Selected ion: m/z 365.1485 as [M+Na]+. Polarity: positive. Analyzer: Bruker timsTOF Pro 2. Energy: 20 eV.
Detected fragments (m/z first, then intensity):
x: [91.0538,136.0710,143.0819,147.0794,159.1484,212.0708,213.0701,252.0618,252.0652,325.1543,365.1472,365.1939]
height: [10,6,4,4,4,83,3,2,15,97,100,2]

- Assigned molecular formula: C19H22N2O4
- Elucidated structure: CC(C)N(CCC(=O)O)C(=O)c1ccc(OCc2ccccc2)nc1
